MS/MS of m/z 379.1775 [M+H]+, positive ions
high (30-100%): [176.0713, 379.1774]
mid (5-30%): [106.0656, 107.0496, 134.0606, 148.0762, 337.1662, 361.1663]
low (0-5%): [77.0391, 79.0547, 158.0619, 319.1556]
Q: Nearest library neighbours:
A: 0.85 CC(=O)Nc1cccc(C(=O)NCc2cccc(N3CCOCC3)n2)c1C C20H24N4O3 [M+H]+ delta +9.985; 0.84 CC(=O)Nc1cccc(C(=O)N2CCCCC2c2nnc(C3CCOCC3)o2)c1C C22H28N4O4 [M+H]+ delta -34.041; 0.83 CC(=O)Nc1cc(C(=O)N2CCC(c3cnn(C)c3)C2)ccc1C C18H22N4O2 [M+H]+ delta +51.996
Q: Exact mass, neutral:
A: 378.1692
Q: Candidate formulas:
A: C21H22N4O3 (+2.7 ppm), C11H28F2N6O2S2 (+5.0 ppm), C15H23N8O2P (+5.5 ppm), C18H32ClO4P (-6.5 ppm); 85 CHNOPSFCl formulas within 10 ppm
Q: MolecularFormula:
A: C21H22N4O3
Q: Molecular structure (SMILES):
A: c1(NC(C)=O)cccc(C(=O)Nc2ccc3[nH]c(C4CCCO4)nc3c2)c1C
Q: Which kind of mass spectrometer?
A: Bruker timsTOF Pro 2
Q: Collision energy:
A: 20/40/60 eV combined
Q: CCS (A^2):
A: 188.2
